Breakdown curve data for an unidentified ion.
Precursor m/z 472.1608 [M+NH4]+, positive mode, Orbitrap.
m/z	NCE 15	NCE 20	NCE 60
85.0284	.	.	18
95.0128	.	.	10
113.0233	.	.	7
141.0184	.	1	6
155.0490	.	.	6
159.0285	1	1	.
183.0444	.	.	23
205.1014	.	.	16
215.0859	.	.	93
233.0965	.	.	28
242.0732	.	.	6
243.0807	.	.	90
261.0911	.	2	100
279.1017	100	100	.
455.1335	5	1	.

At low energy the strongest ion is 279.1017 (C18H15O3+), but at high energy 261.0911 (C18H13O2+) outgrows it.
Question: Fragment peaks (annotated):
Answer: 279.1017 C18H15O3+; 261.0911 C18H13O2+; 243.0807 C18H11O+; 233.0965 C17H13O+; 215.0859 C17H11+; 183.0444 C12H7O2+; 95.0128 C5H3O2+; 85.0284 C4H5O2+
Question: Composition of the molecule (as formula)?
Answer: C24H22O9
Question: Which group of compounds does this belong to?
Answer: Benzene and substituted derivatives / Terphenyls
Question: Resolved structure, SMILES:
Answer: O=C(O)C1OC(Oc2c(-c3ccccc3)cc(O)c(-c3ccccc3)c2O)C(O)C(O)C1O
Question: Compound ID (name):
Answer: Echoside C
